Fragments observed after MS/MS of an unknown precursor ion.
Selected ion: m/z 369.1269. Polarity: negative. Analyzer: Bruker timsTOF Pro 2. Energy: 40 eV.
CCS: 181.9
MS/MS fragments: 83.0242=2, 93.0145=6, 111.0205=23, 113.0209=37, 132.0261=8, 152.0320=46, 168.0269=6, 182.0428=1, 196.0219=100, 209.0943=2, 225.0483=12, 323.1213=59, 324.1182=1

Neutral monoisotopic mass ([M+HCOO]-): 369.1269 - 44.9982 = 324.1287 Da
Against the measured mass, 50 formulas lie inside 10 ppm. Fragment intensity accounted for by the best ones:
C16H18F2N2O3 +0.5 ppm, 100%
C12H17FN8S +1.9 ppm, 100%
C14H15F3N6 -7.2 ppm, 100%
Explained-intensity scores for C16H18F2N2O3 and C14H15F3N6 are indistinguishable; the molecular formula is C16H18F2N2O3 (+0.5 ppm, RDBE 8).
Explaining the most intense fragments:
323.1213 C16H17F2N2O3-, loss of formic acid from the adduct (CH2O2)
225.0483 C10H7F2N2O2-, loss of C7H12O3
196.0219 C9H4F2NO2-, loss of C8H15NO3
168.0269 C8H4F2NO-, loss of C9H15NO4
152.0320 C8H4F2N-, loss of C9H15NO5
113.0209 C6H3F2-, loss of C11H16N2O5
111.0205 C4H3N2O2-, loss of C13H16F2O3
Putative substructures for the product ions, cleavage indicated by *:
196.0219 *C(=O)CNC(=O)c1cc(F)cc(F)c1
168.0269 *CNC(=O)c1cc(F)cc(F)c1
113.0209 *c1cc(F)cc(F)c1
Conclusion: 3,5-difluoro-N-(2-{7-oxa-2-azaspiro[3.5]nonan-2-yl}-2-oxoethyl)benzamide, C16H18F2N2O3, O=C(NCC(=O)N1CC2(CCOCC2)C1)c1cc(F)cc(F)c1.
